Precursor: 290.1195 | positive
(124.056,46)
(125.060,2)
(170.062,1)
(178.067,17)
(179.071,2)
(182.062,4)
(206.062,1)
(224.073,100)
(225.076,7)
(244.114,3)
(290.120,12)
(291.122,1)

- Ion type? [M+H]+
- Formula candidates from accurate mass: C11H19F4NOS (-0.4 ppm), C13H17F2NO4 (-1.2 ppm), C16H16FNO3 (+2.8 ppm), C7H21FN5O2PS (-5.3 ppm); 30 CHNOPSFCl formulas within 10 ppm
- Which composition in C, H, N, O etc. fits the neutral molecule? C16H16FNO3
- SMILES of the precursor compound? c1(F)cc(NC(=O)C2CC3C=CC2C3)ccc1CC(=O)O
- Which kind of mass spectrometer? Bruker timsTOF Pro 2
- Which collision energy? 20/40/60 eV combined
- Collision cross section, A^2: 171.4
